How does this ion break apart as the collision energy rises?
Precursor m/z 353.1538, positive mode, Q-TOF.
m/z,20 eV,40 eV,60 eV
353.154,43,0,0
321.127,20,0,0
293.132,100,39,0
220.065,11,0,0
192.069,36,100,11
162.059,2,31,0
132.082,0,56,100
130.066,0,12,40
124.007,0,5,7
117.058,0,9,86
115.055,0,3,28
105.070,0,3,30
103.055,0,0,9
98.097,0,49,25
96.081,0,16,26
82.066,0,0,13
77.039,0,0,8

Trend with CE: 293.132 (C15H21N2O2S+) dominant early, 132.082 (C9H10N+) dominant late.
Q: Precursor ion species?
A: [M+H]+
Q: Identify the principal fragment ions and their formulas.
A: 321.127 C16H21N2O3S+, 293.132 C15H21N2O2S+, 220.065 C8H14NO4S+, 192.069 C7H14NO3S+, 162.059 C6H12NO2S+, 132.082 C9H10N+, 130.066 C9H8N+, 117.058 C8H7N+
Q: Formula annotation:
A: C17H24N2O4S
Q: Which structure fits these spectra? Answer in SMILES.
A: c12ccccc1CN(S(=O)(=O)N1CCCC(C)(C(=O)OC)C1)CC2
